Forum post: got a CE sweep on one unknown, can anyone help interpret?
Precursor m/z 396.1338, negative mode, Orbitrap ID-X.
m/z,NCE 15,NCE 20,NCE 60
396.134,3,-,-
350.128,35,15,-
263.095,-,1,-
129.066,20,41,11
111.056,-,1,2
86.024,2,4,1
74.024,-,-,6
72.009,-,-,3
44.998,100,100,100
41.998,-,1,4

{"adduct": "[M+HCOO]-", "formula": "C17H22ClN3O3", "smiles": "NC(=O)C1CN(C(=O)NCC2(c3ccc(Cl)cc3)CCC2)CCO1"}
